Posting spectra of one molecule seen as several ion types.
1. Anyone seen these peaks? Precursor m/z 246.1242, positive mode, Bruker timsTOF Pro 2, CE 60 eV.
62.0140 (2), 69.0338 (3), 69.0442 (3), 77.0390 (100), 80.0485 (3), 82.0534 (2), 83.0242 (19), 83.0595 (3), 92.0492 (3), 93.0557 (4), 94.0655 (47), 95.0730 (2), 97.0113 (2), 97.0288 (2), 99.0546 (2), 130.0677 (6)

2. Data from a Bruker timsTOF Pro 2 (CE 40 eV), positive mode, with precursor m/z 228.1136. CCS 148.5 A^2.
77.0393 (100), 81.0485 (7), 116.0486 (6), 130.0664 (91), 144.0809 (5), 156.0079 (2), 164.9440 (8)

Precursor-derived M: 245.1169 from 246.1242 as [M+H]+; 245.1169 from 228.1136 as [M+H-H2O]+.
Suggest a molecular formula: C13H15N3O2
Top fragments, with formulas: from the [M+H-H2O]+ precursor, 144.0809 C10H10N+, 130.0664 C9H8N+, 116.0486 C8H6N+, 77.0393 C6H5+
What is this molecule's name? 4-(3-methyl-1,2,4-oxadiazol-5-yl)-N-phenylbutanamide
SMILES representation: Cc1noc(CCCC(=O)Nc2ccccc2)n1
